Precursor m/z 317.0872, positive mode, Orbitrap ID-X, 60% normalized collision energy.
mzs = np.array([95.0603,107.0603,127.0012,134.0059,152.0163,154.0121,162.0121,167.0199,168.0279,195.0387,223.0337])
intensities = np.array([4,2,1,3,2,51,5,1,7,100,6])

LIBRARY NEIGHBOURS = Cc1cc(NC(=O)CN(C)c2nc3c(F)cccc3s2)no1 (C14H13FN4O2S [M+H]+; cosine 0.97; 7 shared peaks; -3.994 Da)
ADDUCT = [M+H]+
FORMULA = C15H13FN4OS
PRECURSOR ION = C15H14FN4OS+
GROUPS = amide; benzene ring; pyridine; thiazole; aryl fluoride
SMILES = CN(CC(=O)Nc1cccnc1)c1nc2c(F)cccc2s1
